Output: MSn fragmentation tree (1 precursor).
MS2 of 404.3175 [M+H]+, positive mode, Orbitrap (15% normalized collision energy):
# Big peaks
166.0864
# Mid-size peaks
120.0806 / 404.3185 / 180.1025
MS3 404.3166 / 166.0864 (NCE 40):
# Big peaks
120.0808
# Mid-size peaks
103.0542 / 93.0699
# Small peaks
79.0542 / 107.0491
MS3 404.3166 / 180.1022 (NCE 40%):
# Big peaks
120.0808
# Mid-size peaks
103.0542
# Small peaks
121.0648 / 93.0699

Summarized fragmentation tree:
C25H42NO3+, minus C16H30O gives C9H12NO2+
C25H42NO3+, minus C15H28O gives C10H14NO2+
Formula	C25H41NO3
Class	Amino acids, peptides, and analogues
Smiles	CC(C)CCCCCCCCCCCCC(=O)NC(Cc1ccccc1)C(=O)O
Name	2-(14-methylpentadecanoylamino)-3-phenylpropanoic acid
